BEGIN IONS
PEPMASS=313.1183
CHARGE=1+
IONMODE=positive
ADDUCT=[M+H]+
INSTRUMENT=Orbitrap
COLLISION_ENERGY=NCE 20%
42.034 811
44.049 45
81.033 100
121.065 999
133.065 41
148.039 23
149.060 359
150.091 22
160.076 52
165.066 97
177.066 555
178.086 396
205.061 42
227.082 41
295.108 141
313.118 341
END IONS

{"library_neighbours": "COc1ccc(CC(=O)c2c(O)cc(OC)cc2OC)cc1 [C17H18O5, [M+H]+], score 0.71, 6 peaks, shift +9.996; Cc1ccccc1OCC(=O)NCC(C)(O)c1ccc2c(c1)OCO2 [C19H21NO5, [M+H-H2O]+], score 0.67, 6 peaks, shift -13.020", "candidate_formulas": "C17H16N2O4 (+0.1 ppm), C18H12N6 (-4.2 ppm), C12H25ClN2OS2 (+4.3 ppm), C10H18F6N2S (+4.9 ppm); 25 CHNOPSFCl formulas within 5 ppm", "formula": "C17H16N2O4", "groups": "amide, benzene ring, furan", "smiles": "Cc1ccccc1OCC(=O)NCc1cc(-c2ccco2)on1"}
